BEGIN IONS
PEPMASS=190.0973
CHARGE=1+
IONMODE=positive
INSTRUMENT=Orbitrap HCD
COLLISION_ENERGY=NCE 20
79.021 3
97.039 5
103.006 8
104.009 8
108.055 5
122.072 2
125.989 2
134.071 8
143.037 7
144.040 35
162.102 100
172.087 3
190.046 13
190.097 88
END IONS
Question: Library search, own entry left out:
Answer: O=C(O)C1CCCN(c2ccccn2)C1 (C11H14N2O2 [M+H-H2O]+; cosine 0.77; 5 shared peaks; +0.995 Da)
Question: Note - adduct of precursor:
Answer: [M+H-H2O]+
Question: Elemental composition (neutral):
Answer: C10H13N3O2
Question: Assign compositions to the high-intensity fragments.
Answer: 162.102 C9H12N3+, 134.071 C7H8N3+, 108.055 C5H6N3+
Question: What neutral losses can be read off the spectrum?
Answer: CO (carbon monoxide) to 162.102
Question: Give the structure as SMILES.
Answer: O=C(O)C1CCCN(c2ncccn2)C1
